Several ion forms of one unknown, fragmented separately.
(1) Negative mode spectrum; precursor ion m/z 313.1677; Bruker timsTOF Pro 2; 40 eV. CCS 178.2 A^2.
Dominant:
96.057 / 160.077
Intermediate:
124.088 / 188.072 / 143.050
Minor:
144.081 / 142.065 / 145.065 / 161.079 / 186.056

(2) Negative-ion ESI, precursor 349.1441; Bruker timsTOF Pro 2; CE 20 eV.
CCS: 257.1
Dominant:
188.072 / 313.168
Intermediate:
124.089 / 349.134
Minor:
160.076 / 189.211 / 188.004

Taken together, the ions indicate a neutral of 314.1750 from 313.1677 as [M-H]-, 314.1747 from 349.1441 as [M+Cl]-.
{"formula": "C17H22N4O2", "fragments": "from the [M+Cl]- precursor, 313.168 C17H21N4O2-, 188.072 C11H10NO2-, 160.076 C10H10NO-, 124.089 C6H10N3-", "smiles": "CCn1ncc(C)c1NC(=O)NC1c2ccccc2CCC1O"}
